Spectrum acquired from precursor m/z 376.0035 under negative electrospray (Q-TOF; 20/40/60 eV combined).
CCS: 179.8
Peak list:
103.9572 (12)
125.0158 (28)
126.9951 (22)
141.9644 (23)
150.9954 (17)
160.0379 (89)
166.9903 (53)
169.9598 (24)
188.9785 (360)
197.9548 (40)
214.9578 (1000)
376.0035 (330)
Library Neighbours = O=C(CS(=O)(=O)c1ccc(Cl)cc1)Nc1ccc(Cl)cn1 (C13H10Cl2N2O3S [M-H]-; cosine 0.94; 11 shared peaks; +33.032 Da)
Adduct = [M-H]-
Formula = C15H11ClF3NO3S
Rdbe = 9
Groups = amide, sulfone, benzene ring, trifluoromethyl, aryl chloride
Name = 2-(4-chlorobenzenesulfonyl)-N-[4-(trifluoromethyl)phenyl]acetamide
Smiles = O=C(CS(=O)(=O)c1ccc(Cl)cc1)Nc1ccc(C(F)(F)F)cc1
